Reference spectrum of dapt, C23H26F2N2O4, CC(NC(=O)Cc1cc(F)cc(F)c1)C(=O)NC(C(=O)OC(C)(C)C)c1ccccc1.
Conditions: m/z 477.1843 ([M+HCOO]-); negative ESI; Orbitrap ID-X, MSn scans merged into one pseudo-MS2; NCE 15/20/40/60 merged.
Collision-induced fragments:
>30%: 431.177. 5-30%: 41.998 116.050 127.036 153.016 170.042 203.082 357.104.
